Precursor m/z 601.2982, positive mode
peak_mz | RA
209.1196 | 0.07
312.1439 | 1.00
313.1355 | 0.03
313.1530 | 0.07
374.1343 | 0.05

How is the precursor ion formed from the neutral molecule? [2M+Na]+. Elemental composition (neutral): C14H19N5O2. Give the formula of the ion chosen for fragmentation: C28H38N10NaO4+. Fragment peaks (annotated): 312.1439 C14H19N5NaO2+. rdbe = 8. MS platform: Bruker timsTOF Pro 2. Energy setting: 20 eV.
